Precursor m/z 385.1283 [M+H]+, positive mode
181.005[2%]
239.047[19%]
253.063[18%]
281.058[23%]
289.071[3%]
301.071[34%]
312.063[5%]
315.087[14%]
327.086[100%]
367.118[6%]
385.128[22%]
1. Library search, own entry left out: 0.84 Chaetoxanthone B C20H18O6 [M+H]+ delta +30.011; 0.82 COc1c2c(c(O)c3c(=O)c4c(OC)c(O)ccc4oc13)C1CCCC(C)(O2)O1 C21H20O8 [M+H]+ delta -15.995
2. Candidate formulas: C8H18F5N8O2P (-0.1 ppm), C21H20O7 (+0.3 ppm), C10H23ClF2N4O7 (-3.4 ppm), C22H21FO3S (+3.9 ppm), C10H22F2N2O11 (+4.8 ppm); 72 CHNOPSFCl formulas within 5 ppm
3. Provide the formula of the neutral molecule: C21H20O7
4. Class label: Organoheterocyclic compounds > Benzopyrans > 1-benzopyrans
5. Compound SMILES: COc1c2c(c(O)c3c(=O)c4c(OC)cccc4oc13)C1CCCC(C)(O2)O1
6. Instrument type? Orbitrap ID-X
7. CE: NCE 30
